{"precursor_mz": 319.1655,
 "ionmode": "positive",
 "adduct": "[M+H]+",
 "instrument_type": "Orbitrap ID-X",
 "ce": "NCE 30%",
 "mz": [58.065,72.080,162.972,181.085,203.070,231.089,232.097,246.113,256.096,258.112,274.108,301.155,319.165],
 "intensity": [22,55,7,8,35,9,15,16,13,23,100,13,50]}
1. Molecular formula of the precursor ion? C17H23N2O4+
2. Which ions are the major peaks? 274.108 C15H16NO4+, 203.070 C12H11O3+, 72.080 C4H10N+
3. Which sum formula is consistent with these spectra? C17H22N2O4
4. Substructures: lactam; ketone; methoxy; tertiary amine; benzene ring
5. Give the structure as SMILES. COc1ccccc1C1C(C(C)=O)=C(O)C(=O)N1CCN(C)C
6. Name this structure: 4-acetyl-1-[2-(dimethylamino)ethyl]-3-hydroxy-5-(2-methoxyphenyl)-1,5-dihydro-2H-pyrrol-2-one
